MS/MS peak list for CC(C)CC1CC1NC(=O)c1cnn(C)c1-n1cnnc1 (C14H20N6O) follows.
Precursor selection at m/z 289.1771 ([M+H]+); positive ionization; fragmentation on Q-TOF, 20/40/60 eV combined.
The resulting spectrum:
97.102	3
114.128	6
133.051	2
134.036	15
141.139	3
149.047	100
176.058	47
193.084	4
262.167	2
289.178	74
Collision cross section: 177.1
